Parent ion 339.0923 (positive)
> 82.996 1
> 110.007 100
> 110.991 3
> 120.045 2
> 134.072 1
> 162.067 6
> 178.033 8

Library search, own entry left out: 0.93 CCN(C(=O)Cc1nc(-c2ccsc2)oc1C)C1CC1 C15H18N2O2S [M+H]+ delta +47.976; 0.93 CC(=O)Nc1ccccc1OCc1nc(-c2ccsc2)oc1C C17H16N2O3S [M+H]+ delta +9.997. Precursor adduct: [M+H]+. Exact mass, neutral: 338.0837. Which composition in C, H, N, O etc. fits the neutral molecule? C17H14N4O2S. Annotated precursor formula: C17H15N4O2S+. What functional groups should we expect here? benzene ring, thiophene. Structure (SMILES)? Cc1oc(-c2cccs2)nc1COc1ccccc1-c1nnc[nH]1. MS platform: Bruker timsTOF Pro 2. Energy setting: 60 eV. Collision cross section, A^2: 184.3.
